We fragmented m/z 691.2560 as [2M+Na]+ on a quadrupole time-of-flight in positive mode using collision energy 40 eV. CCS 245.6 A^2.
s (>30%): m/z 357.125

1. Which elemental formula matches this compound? C17H22N2O3S
